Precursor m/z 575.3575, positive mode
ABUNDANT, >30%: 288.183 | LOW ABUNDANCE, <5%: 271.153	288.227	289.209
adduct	[2M+H]+
neutral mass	287.1746
formula	C15H21N5O
smiles	Cc1cc(C(=O)N2CCNC(C)(C)C2)c2cnn(C)c2n1
instrument	Bruker timsTOF Pro 2
collision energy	20 eV
ccs	246.9
